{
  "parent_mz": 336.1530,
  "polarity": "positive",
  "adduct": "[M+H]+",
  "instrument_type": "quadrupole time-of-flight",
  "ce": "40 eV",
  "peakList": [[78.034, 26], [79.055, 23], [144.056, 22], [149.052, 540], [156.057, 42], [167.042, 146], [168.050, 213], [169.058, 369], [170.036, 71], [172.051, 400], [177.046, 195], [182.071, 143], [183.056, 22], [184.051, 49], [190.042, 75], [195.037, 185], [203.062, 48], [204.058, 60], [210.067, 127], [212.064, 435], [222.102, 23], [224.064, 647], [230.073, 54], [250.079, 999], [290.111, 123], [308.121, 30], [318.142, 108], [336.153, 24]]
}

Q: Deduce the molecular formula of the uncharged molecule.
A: C17H19F2N3O2
Q: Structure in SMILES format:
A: c1ccn2c(C(=O)NCC3(C4(O)CCC4)CC3)c(C(F)F)nc2c1
